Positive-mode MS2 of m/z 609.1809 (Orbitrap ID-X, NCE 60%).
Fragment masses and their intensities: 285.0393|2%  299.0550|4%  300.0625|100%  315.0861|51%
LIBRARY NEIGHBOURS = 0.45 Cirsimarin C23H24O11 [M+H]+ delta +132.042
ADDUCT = [M+H]+
CANDIDATE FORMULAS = C28H32O15 (-0.8 ppm), C26H36F3N2O5PS2 (-3.1 ppm), C26H25FN10O5S (+3.6 ppm), C23H33Cl2F2N8O3P (-3.6 ppm); 473 CHNOPSFCl formulas within 5 ppm
FORMULA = C28H32O15
CLASS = Phenylpropanoids and polyketides > Isoflavonoids
NP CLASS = Shikimates and Phenylpropanoids; Isoflavonoids; Isoflavones
SMILES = COc1ccc(-c2coc3cc(OC4OC(COC5OCC(O)C(O)C5O)C(O)C(O)C4O)c(OC)c(O)c3c2=O)cc1
NAME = Kakkalide
MAIN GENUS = Pueraria
